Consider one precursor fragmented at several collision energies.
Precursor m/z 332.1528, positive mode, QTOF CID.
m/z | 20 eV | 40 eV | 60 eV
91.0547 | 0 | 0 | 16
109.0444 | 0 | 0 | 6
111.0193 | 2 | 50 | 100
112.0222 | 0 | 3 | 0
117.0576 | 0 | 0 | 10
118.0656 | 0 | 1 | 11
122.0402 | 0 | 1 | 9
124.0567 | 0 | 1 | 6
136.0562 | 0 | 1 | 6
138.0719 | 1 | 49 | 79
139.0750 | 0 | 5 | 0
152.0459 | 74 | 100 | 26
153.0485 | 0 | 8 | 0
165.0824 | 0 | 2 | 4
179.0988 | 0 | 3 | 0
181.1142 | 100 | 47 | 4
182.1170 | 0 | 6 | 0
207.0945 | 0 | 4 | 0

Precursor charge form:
[M+H]+
Chemical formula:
C16H18FN5O2
Give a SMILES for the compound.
COc1cc(NC(=O)N2CCN(c3ccccc3F)CC2)ncn1
